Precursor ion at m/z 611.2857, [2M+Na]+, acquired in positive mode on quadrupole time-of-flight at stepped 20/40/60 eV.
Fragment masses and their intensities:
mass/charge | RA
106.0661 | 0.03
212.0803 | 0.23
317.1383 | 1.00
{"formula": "C17H18N4O", "name": "N-{1-[2-(pyridin-2-yl)ethyl]-1H-1,3-benzodiazol-2-yl}propanamide", "smiles": "CCC(=O)Nc1nc2ccccc2n1CCc1ccccn1"}
